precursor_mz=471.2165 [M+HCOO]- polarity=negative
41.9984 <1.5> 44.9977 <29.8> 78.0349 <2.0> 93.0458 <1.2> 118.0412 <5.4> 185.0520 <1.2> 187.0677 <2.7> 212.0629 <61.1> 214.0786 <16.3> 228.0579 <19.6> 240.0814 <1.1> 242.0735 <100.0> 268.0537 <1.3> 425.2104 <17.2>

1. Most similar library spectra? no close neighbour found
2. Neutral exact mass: 426.2180
3. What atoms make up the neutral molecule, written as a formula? C22H27FN6O2
4. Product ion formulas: 425.2104 C22H26FN6O2-; 242.0735 C13H9FN3O-; 228.0579 C12H7FN3O-; 214.0786 C12H9FN3-; 212.0629 C12H7FN3-
5. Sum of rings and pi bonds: 12
6. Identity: N-[2-(4-ETHYLPIPERAZIN-1-YL)ETHYL]-2-[3-(4-FLUOROPHENYL)-2-OXO-1H,2H,3H-IMIDAZO[4,5-B]PYRIDIN-1-YL]ACETAMIDE
7. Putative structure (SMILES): CCN1CCN(CCNC(=O)Cn2c(=O)n(-c3ccc(F)cc3)c3ncccc32)CC1
8. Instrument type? Orbitrap ID-X, MSn scans merged into one pseudo-MS2
9. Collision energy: merged NCE 15/20/40/60
